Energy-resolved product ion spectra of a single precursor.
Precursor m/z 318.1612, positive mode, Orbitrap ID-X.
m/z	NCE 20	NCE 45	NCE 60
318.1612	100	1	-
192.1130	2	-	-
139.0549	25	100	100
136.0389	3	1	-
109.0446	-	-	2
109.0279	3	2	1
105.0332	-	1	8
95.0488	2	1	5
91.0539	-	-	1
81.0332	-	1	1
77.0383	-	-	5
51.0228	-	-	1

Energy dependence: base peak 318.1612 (C17H21FN3O2+) at low CE -> 139.0549 (C8H8FO+) at high CE.
Selected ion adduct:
[M+H]+
What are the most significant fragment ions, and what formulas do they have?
139.0549 C8H8FO+
Molecular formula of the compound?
C17H20FN3O2
Assigned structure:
COc1ccc(Cn2cc3c(n2)CC(C)(C)CNC3=O)cc1F
